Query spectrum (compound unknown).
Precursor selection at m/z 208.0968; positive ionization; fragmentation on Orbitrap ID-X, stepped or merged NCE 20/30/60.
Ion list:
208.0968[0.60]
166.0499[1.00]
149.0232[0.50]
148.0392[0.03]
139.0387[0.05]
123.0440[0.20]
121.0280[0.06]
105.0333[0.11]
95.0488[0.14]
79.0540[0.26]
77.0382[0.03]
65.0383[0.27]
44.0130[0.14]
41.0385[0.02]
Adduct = [M+H]+
Neutral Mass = 207.0895
Precursor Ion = C11H14NO3+
Fragments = 166.0499 C8H8NO3+; 149.0232 C8H5O3+; 123.0440 C7H7O2+; 79.0540 C6H7+; 44.0130 CH2NO+
Neutral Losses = C3H6 (propene) to 166.0499
Diagnostic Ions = 105.0333 = benzoyl; 77.0382 = phenyl
Formula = C11H13NO3
Rdbe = 6
Groups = carboxylic acid; amide; benzene ring
Smiles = C(=O)(NC(C)C)c1ccc(C(=O)O)cc1
Name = N-Isopropylterephthalamic acid
